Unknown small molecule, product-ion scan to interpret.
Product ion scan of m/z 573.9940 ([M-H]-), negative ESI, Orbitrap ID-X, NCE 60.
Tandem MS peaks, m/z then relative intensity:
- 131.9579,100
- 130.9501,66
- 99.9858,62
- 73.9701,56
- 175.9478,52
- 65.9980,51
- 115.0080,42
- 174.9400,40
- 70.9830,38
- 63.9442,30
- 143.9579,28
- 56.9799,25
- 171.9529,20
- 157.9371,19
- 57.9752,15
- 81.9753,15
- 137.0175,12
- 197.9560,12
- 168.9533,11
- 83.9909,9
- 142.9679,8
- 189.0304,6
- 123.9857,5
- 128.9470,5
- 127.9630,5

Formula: C17H17N7O8S4
Smiles: COC1(NC(=O)C2SC(=C(C(N)=O)C(=O)O)S2)C(=O)N2C(C(=O)O)=C(CSc3nnnn3C)CSC21
Name: cefotetan
